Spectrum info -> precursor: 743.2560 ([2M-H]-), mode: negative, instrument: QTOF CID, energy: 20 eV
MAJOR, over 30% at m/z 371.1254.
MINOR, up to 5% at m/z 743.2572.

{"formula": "C19H20N2O6", "fragments": "371.1254 C19H19N2O6-"}
